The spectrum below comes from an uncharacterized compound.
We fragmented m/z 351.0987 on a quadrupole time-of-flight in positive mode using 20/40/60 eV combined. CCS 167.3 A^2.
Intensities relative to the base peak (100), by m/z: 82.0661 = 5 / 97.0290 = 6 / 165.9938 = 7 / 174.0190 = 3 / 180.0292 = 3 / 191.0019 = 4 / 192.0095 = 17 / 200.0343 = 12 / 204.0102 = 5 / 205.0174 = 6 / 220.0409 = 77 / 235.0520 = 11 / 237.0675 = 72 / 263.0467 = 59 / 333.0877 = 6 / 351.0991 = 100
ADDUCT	[M+H]+
FORMULA	C14H17F3N2O3S
SMILES	O=C(N1CCC(c2nc(C(F)(F)F)cs2)CC1)C1(O)CCOC1
